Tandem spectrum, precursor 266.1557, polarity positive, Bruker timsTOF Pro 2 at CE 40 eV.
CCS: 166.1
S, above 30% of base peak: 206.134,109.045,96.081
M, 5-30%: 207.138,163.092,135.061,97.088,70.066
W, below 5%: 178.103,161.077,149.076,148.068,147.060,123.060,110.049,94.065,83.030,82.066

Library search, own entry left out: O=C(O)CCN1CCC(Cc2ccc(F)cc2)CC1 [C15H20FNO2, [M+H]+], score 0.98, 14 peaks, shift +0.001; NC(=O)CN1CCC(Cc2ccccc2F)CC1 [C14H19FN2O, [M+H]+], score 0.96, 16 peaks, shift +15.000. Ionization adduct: [M+H]+. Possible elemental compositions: C15H20FNO2 (+2.3 ppm), C15H23NOS (-6.1 ppm), C10H23N3O3S (+9.1 ppm); 8 CHNOPSFCl formulas within 10 ppm. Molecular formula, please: C15H20FNO2. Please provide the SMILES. C1(Cc2cccc(F)c2)CCN(CCC(=O)O)CC1.
